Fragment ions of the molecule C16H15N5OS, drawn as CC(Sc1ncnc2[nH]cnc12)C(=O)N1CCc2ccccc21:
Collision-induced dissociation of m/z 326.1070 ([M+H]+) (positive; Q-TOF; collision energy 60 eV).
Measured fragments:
{"Mz": [92.026,119.036,121.052,126.013,145.052,146.096,153.024,179.040],
 "I": [13.2,95.3,53.5,21.0,13.2,21.8,87.9,100.0],
 "ann": ["","C5H3N4+","C5H5N4+","","","C10H12N+","C5H5N4S+","C7H7N4S+"]}
Ion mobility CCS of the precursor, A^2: 176.8
